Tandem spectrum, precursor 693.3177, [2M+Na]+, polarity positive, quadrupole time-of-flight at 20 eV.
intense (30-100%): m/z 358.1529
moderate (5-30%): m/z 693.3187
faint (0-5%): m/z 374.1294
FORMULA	C20H21N3O2
FRAGMENTS	358.1529 C20H21N3NaO2+
